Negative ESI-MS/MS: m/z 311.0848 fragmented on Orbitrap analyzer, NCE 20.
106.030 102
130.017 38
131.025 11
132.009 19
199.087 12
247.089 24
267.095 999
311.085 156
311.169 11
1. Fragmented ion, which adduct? [M-H]-
2. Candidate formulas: C14H14F2N2O4 (-0.3 ppm), C19H17ClO2 (+1.2 ppm), C9H17F5N2O2S (-3.2 ppm), C11H15F3N2O5 (-3.9 ppm), C9H18ClFN6OS (-4.7 ppm); 30 CHNOPSFCl formulas within 5 ppm
3. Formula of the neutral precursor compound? C14H14F2N2O4
4. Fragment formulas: 267.095 C13H13F2N2O2-, 130.017 C7H2N2O-, 106.030 C6H4NO-
5. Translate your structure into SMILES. C=CCC(C)(NC(=O)c1cc2occ(C(=O)O)c2[nH]1)C(F)F
6. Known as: 5-[(1,1-difluoro-2-methylpent-4-en-2-yl)carbamoyl]-4H-furo[3,2-b]pyrrole-3-carboxylic acid
